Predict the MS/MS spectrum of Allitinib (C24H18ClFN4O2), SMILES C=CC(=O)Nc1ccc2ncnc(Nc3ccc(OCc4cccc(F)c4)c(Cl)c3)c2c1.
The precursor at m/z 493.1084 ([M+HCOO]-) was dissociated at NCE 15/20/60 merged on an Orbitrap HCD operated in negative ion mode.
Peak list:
Mz = np.array([247.062, 275.056, 301.072, 311.033, 337.048, 338.056, 447.101])
h = np.array([4, 3, 4, 28, 11, 100, 65])
